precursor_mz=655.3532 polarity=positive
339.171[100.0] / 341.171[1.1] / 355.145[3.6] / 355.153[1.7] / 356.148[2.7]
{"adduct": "[2M+Na]+", "formula": "C16H21FN6", "fragments": "339.171 C16H21FN6Na+", "instrument": "Bruker timsTOF Pro 2", "collision_energy": "40 eV", "ccs": "239.9"}
